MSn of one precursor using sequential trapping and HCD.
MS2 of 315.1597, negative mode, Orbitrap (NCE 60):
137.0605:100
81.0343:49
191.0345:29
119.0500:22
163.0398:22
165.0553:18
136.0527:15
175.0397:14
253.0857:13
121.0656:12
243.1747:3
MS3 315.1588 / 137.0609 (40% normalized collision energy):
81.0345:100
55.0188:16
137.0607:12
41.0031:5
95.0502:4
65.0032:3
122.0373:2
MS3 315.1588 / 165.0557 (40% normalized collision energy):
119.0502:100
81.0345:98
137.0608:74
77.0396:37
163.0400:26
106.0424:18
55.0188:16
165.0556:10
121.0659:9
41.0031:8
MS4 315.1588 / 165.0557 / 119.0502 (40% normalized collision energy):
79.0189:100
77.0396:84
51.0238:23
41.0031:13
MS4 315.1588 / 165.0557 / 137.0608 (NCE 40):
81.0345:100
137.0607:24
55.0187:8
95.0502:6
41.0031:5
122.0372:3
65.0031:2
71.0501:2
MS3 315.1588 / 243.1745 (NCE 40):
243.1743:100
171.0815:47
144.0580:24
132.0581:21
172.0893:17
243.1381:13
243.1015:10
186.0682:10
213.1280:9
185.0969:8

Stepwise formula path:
C19H23O4-, minus C11H14O2 gives C8H9O2-
C19H23O4-, minus C10H14O gives C9H9O3-, minus CH2O2 gives C8H7O-
C19H23O4-, minus C10H14O gives C9H9O3-, minus CO gives C8H9O2-
C19H23O4-, minus C2O3 gives C17H23O-
Which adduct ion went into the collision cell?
[M-H]-
What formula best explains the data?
C19H24O4
Can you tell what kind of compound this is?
Organooxygen compounds / Carbonyl compounds
Classification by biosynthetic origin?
Polyketides > Aromatic polyketides
Deduced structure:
CCC(C)C=C(C)C=CC(=O)Cc1cc(O)c(C)c(O)c1C=O
What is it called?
6-[(3E,5E,7S)-5,7-dimethyl-2-oxonona-3,5-dienyl]-2,4-dihydroxy-3-methylbenzaldehyde
Which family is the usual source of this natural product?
Trichocomaceae
